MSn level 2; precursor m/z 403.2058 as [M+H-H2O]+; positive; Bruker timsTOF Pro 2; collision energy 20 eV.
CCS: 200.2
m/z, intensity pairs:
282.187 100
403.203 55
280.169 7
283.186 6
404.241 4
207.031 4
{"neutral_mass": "420.2083", "candidate_formulas": "C22H32N2O4S (+1.9 ppm), C25H28F4O (+3.5 ppm), C15H29FN8O3S (+5.6 ppm); 114 CHNOPSFCl formulas within 10 ppm", "formula": "C22H32N2O4S", "precursor_ion": "C22H31N2O3S+", "fragments": "282.187 C19H24NO+, 280.169 C19H22NO+", "smiles": "CC(C)NS(=O)(=O)Cc1ccc(CNC(=O)C23CC4CC(CC(O)(C4)C2)C3)cc1"}
